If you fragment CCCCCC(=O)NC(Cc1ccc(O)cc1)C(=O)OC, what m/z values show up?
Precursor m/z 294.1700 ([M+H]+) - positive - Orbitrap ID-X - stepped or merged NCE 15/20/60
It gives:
+++, > 30 %: 196.0968; 179.0704; 137.0596; 136.0756; 119.0490; 91.0540
++, 5–30 %: 234.1490; 71.0853; 43.0542; 41.0385
+, ≤ 5 %: 294.1710; 147.0438; 118.0650; 99.0803
